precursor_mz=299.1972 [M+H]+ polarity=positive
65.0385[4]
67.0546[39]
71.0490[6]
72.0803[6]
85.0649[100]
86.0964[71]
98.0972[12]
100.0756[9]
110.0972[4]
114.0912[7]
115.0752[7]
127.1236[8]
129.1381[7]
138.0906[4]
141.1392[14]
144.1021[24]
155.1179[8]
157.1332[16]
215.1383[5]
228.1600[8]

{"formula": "C15H26N2O4", "precursor_ion": "C15H27N2O4+", "fragments": "157.1332 C8H17N2O+; 144.1021 C7H14NO2+; 86.0964 C5H12N+; 85.0649 C5H9O+; 67.0546 C5H7+", "smiles": "CC1C(=O)N(C)C(C)C(C)N1C(=O)COCC1CCCO1", "instrument": "Bruker timsTOF Pro 2", "collision_energy": "40 eV", "ccs": "171.9"}
